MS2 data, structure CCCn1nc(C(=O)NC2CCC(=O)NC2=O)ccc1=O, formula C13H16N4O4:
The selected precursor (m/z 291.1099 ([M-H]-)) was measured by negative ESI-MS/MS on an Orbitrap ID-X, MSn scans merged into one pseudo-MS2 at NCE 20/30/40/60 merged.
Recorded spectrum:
	mz=291.1100 y=100
	mz=52.0190 y=23
	mz=137.0717 y=16
	mz=41.9982 y=14
	mz=153.0303 y=10
	mz=82.0295 y=9
	mz=128.0351 y=7
	mz=97.0407 y=5
	mz=220.1088 y=5
	mz=248.1041 y=3
	mz=110.0245 y=3
	mz=180.0775 y=2
